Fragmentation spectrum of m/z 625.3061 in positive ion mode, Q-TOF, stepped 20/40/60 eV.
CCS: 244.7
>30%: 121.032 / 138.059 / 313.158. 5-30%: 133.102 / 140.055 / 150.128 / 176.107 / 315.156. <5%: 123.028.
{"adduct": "[2M+H]+", "formula": "C15H24N2O3S", "smiles": "Cc1cc(C)cc(CCNC(=O)NCCCS(C)(=O)=O)c1"}
